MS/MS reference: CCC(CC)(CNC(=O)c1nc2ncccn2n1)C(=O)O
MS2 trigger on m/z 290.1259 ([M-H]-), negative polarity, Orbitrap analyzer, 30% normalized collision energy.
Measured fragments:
<pre>
mass=41.9981;height=100
mass=119.0358;height=49
mass=162.0415;height=22
mass=290.1253;height=8
</pre>
